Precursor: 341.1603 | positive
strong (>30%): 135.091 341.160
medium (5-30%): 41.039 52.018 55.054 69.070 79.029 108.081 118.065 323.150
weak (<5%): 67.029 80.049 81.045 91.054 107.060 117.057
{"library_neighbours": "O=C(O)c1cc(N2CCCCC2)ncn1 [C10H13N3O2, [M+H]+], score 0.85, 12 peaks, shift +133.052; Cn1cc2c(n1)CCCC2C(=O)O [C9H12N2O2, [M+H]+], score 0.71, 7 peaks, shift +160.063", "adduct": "[M+H]+", "neutral_mass": "340.1535", "formula": "C18H20N4O3", "smiles": "COC(=O)c1ccc(NC(=O)c2cc(N3CCCCC3)ncn2)cc1", "instrument": "Orbitrap ID-X, MSn scans merged into one pseudo-MS2", "collision_energy": "merged NCE 20/40/45/60"}
